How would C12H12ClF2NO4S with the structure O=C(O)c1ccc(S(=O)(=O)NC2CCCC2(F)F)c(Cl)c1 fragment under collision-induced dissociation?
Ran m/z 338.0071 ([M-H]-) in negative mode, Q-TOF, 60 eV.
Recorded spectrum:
**large, > 30 %** 111.0007 [C6H4Cl-], 174.9632
**medium, 5–30 %** 189.9737 [C6H5ClNO2S-], 126.0113, 126.9953 [C6H4ClO-], 125.0025
**small, ≤ 5 %** 123.9957, 89.0272, 78.0341 [C5H4N-], 164.0194
